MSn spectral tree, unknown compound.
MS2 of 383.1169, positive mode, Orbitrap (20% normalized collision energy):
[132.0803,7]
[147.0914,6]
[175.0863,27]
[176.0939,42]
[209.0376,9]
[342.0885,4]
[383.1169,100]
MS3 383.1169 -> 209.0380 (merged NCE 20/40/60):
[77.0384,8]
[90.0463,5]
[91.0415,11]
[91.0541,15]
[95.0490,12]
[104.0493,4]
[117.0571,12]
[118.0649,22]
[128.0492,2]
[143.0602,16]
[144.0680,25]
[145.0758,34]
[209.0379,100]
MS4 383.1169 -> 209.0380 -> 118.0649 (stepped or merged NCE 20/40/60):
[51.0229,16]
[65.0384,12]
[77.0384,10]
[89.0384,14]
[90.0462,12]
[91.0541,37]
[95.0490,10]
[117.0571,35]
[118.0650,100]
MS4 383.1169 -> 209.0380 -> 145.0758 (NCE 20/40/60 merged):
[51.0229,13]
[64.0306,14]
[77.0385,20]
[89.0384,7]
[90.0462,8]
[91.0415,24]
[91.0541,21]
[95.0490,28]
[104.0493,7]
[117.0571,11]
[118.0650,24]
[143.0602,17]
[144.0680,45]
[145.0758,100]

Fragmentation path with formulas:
C19H19N4O3S+ -(C10H10N2O)-> C9H9N2O2S+ -(CHNO2S)-> C8H8N+
C19H19N4O3S+ -(C10H10N2O)-> C9H9N2O2S+ -(O2S)-> C9H9N2+
1. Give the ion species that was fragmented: [M+H]+
2. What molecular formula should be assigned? C19H18N4O3S
3. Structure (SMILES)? N(c1ccc2c(c1)CCCC(=O)N2)S(=O)(=O)c1cnn(-c2ccccc2)c1
